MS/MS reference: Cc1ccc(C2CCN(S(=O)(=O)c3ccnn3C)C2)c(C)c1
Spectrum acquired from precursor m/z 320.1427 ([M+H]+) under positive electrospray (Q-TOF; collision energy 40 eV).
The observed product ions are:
tall (> 30 %): m/z 82.053 [C4H6N2+] / 83.060 [C4H7N2+] / 145.007 [C4H5N2O2S+] / 159.117 [C12H15+] / 174.034
medium (5–30 %): m/z 81.045 [C4H5N2+] / 97.040 / 105.070 [C8H9+] / 117.070 [C9H9+] / 119.086 [C9H11+] / 129.070 [C10H9+] / 131.086 [C10H11+] / 144.094 [C11H12+] / 146.101 / 147.003 / 147.023 [C4H7N2O2S+]
short (≤ 5 %): m/z 91.054 [C7H7+] / 142.078 [C11H10+] / 143.085 [C11H11+] / 157.102 [C12H13+]
